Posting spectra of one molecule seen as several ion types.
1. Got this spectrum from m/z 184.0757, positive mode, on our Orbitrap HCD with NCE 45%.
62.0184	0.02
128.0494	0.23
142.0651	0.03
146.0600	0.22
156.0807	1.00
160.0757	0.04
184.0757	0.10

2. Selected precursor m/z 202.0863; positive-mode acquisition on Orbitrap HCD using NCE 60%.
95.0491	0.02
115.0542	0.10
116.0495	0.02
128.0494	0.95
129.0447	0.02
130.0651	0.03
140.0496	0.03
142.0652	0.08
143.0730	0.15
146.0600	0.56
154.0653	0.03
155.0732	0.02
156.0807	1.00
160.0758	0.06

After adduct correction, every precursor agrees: 201.0790 from 184.0757 as [M+H-H2O]+, 201.0790 from 202.0863 as [M+H]+.
FORMULA	C12H11NO2
FRAGMENTS	from the [M+H-H2O]+ precursor, 156.0807 C11H10N+, 128.0494 C9H6N+
SMILES	O=C(O)CCc1ccc2ccccc2n1
NAME	2-quinolinepropanoic acid
